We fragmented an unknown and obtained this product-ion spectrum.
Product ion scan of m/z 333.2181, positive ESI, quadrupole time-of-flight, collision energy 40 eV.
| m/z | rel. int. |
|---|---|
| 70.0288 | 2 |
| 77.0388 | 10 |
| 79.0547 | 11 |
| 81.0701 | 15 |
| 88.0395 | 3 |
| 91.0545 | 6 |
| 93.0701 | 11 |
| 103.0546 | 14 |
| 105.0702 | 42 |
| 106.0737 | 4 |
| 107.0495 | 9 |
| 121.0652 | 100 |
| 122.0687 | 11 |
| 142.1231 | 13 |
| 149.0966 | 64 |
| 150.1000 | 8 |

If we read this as [M+H]+, the neutral should be 333.2181 - 1.0073 = 332.2108 Da.
19 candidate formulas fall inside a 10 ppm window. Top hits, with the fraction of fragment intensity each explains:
C19H28N2O3 +2.5 ppm, 97%
C13H29N6O2P +5.6 ppm, 90%
C12H25FN8O2 +7.1 ppm, 90%
C24H28O -9.6 ppm, 88%
C19H28N2O3 (+2.5 ppm, RDBE 7) gives the best fit to the product ions.
Candidate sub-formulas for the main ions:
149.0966 C10H13O+, loss of C9H16N2O2
121.0652 C8H9O+, loss of C11H20N2O2
105.0702 C8H9+, loss of C11H20N2O3
103.0546 C8H7+, loss of C11H22N2O3
81.0701 C6H9+, loss of C13H20N2O3
Structural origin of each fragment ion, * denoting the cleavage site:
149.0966 *C(C)c1ccccc1OCC
121.0652 *c1ccccc1OCC
105.0702 *c1ccccc1C(*)C
103.0546 *c1ccccc1C(*)C
Name: N-[1-(2-ethoxyphenyl)ethyl]-6-oxa-9-azaspiro[3.6]decane-9-carboxamide; Formula: C19H28N2O3; SMILES: CCOc1ccccc1C(C)NC(=O)N1CCOCC2(CCC2)C1
